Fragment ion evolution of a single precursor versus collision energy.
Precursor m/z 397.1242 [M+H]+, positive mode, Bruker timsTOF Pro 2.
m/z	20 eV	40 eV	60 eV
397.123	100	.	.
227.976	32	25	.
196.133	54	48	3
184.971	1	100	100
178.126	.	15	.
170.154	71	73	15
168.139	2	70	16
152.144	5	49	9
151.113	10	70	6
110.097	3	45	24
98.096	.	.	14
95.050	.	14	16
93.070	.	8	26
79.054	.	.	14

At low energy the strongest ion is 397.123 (C17H26BrN4O2+), but at high energy 184.971 (C6H6BrN2+) outgrows it.
Question: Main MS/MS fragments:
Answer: 227.976 C7H7BrN3O+, 196.133 C11H18NO2+, 184.971 C6H6BrN2+, 170.154 C10H20NO+, 168.139 C10H18NO+, 152.144 C10H18N+, 151.113 C10H15O+, 110.097 C7H12N+
Question: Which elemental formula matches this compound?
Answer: C17H25BrN4O2
Question: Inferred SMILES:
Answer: CC(NC(=O)N1CCCC(C2CCCCO2)C1)c1ncc(Br)cn1
Question: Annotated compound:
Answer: N-[1-(5-bromopyrimidin-2-yl)ethyl]-3-(oxan-2-yl)piperidine-1-carboxamide
